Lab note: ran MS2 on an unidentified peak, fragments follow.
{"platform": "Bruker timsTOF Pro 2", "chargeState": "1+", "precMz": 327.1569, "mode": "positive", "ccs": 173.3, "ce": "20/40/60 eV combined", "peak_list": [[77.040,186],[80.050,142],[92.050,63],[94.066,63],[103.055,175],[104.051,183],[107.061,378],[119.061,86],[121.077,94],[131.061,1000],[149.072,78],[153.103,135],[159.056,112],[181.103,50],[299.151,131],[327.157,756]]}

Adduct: [M+H]+
Formula: C16H18N6O2
Smiles: COC1CN(C(=O)Cn2cc3ccccc3n2)CC1c1c[nH]nn1
